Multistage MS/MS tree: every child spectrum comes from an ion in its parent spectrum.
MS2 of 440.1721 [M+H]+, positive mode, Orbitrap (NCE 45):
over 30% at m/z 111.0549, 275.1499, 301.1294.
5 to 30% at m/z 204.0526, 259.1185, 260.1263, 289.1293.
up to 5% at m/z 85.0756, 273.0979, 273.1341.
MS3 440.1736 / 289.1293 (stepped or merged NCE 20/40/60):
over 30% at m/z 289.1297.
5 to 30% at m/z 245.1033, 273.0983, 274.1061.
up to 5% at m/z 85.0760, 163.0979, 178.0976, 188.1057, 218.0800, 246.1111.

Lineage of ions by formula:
C22H23FN5O4+, minus C8H6FNO gives C14H17N4O3+
FORMULA	C22H22FN5O4
SMILES	CCCc1nc2c3cc(OC)c(OC)cc3n(CC(=O)Nc3ccc(F)cc3)c(=O)n2n1
